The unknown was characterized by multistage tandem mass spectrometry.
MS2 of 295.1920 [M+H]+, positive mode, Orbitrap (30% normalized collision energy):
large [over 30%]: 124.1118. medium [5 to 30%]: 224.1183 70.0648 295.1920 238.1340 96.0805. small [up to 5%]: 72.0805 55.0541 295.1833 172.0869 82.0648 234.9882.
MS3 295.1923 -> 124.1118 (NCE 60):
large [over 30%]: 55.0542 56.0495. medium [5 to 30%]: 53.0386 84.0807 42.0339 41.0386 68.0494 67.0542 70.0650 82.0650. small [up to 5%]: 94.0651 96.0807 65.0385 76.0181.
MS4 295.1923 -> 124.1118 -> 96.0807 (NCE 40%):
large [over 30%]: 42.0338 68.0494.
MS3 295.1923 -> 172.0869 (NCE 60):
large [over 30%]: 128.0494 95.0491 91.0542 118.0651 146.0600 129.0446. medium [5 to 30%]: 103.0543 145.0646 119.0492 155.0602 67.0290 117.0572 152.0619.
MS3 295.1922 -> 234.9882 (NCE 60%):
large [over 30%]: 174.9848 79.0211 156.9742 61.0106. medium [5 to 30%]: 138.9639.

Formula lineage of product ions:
C18H23N4+ -(C10H9N3)-> C8H14N+ -(C2H4)-> C6H10N+
C18H23N4+ -(C8H13N)-> C10H10N3+
State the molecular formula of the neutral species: C18H22N4. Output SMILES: c1ccc(-c2cnc(NC3CCN(C4CC4)CC3)cn2)cc1.
